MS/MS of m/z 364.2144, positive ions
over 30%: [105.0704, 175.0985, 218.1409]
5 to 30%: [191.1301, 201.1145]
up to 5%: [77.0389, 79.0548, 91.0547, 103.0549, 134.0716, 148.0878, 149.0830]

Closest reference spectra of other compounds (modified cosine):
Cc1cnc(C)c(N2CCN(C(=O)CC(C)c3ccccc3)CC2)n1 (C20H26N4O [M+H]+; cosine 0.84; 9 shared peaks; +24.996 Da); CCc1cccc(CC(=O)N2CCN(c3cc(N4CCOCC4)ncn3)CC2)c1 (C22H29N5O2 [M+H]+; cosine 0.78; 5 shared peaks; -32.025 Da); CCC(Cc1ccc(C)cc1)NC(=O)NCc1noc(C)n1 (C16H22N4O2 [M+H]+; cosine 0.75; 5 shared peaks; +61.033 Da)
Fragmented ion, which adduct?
[M+H]+
Which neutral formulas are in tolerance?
C19H30N3O2P (-1.2 ppm), C13H27ClFN9 (+2.5 ppm), C21H25N5O (+3.3 ppm), C10H27F2N7O5 (+8.1 ppm); 30 CHNOPSFCl formulas within 10 ppm
Elemental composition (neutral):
C21H25N5O
Fragmentation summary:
218.1409 C11H16N5+, 201.1145 C11H13N4+, 191.1301 C10H15N4+, 175.0985 C9H11N4+, 105.0704 C8H9+
Rings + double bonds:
12
Elucidated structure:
C(C)(CC(=O)N1CCN(c2nnc(C)c(C)c2C#N)CC1)c1ccccc1
Instrument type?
Bruker timsTOF Pro 2
Which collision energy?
40 eV
CCS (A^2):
181.9
